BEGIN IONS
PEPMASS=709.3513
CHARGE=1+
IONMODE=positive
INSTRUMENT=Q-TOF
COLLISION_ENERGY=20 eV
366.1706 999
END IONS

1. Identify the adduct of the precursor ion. [2M+Na]+
2. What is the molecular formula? C18H22FN5O
3. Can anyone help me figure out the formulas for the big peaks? 366.1706 C18H22FN5NaO+
